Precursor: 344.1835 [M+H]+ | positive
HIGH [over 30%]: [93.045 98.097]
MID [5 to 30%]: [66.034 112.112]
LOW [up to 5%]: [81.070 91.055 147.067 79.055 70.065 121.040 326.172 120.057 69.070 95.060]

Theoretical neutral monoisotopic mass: 343.1757. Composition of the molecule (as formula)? C16H21N7O2. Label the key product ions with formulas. 147.067 C7H7N4+, 112.112 C7H14N+, 98.097 C6H12N+, 93.045 C5H5N2+, 81.070 C6H9+, 66.034 C4H4N+. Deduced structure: Cc1cnc(C(=O)Nc2ncn(CC(=O)N3CCCCCC3)n2)cn1. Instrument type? Bruker timsTOF Pro 2. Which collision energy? 60 eV. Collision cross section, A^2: 188.1.
